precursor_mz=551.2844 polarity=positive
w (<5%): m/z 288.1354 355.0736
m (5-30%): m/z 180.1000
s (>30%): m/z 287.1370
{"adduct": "[2M+Na]+", "formula": "C14H20N2O3", "precursor_ion": "C28H40N4NaO6+", "groups": "amide; morpholine", "name": "4-(3-methyl-1H-pyrrole-2-carbonyl)-1,8-dioxa-4-azaspiro[5.5]undecane", "smiles": "Cc1cc[nH]c1C(=O)N1CCOC2(CCCOC2)C1", "instrument": "Bruker timsTOF Pro 2", "collision_energy": "60 eV", "ccs": "226.3"}
